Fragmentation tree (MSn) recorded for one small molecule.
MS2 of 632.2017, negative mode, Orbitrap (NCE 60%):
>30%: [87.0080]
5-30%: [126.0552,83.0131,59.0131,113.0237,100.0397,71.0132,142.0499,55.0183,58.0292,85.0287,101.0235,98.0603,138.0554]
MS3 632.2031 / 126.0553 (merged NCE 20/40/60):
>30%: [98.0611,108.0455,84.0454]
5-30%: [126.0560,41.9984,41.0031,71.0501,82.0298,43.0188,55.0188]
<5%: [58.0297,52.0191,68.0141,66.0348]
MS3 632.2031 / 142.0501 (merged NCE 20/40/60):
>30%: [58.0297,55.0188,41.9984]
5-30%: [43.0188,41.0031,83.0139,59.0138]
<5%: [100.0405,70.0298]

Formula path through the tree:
C23H38NO19-, minus C17H30O17 gives C6H8NO2-
C23H38NO19-, minus C17H30O16 gives C6H8NO3-
Question: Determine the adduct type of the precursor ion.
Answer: [M-H]-
Question: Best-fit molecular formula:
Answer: C23H39NO19
Question: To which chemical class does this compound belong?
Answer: Lipids and lipid-like molecules / Fatty Acyls
Question: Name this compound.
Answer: 3'-Sialyllactose
Question: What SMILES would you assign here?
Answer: C(O)(CO)C(OC1OC(CO)C(O)C(OC2(C(=O)O)CC(O)C(NC(C)=O)C(C(O)C(O)CO)O2)C1O)C(O)C(O)C=O
